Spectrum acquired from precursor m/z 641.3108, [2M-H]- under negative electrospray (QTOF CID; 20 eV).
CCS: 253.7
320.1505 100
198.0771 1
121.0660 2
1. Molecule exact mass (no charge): 321.1576
2. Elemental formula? C17H23NO5
3. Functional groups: carboxylic acid, amide, benzene ring
4. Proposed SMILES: Cc1ccc(OCC(=O)N(CC(=O)O)C2CCOCC2)c(C)c1
